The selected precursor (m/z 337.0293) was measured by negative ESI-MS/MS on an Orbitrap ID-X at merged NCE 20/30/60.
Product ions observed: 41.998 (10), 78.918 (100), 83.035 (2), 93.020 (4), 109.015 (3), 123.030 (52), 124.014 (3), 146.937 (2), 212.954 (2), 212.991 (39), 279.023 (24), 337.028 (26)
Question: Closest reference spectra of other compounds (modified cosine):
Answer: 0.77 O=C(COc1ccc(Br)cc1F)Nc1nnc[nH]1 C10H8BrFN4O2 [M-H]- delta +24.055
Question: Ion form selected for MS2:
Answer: [M-H]-
Question: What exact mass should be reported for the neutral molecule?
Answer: 338.0378
Question: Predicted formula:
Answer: C13H15BrN4O2
Question: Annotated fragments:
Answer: 279.023 C11H12BrN4-; 123.030 C4H3N4O-; 93.020 C3HN4-; 78.918 Br-; 41.998 CNO-
Question: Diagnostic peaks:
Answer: 78.918 = bromide; 41.998 = cyanate
Question: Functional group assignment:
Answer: amide, benzene ring, aryl bromide
Question: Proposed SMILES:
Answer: CC(C)c1ccc(OCC(=O)Nc2ncn[nH]2)c(Br)c1
